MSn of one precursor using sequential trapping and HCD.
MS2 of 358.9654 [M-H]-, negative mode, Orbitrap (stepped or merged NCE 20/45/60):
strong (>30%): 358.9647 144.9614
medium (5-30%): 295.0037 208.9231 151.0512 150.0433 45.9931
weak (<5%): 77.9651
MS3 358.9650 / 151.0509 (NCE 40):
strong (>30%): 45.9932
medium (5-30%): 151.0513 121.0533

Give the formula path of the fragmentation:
C13H9Cl2N2O4S-, minus C6H2Cl2O2S gives C7H7N2O2-
From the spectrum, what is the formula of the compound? C13H10Cl2N2O4S
Class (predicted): Sulfanilides
In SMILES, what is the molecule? c1cc([N+](=O)[O-])cc(C)c1NS(=O)(=O)c1cc(Cl)ccc1Cl
